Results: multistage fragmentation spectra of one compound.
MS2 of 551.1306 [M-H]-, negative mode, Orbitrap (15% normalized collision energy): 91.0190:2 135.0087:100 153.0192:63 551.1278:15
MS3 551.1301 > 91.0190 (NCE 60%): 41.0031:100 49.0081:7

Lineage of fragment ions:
C28H22ClF2N4O4- -(C22H19ClF2N4O3)-> C6H3O-
1. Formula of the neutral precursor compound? C28H23ClF2N4O4
2. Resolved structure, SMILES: C(c1ccc(CNC(=O)C(F)F)cc1)N(C(=O)c1ccc(O)cc1O)c1ccc(-c2nc(Cl)ncc2C)cc1
